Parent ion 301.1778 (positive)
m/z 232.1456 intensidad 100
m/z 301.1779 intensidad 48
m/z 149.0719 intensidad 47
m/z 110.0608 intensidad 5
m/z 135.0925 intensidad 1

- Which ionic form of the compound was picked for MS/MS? [M+H]+
- What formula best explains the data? C15H20N6O
- Annotated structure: Cn1nc(C(=O)N2CCCC(n3ccnn3)C2)cc1C1CC1
- Instrument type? Bruker timsTOF Pro 2
- Which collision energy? 20 eV
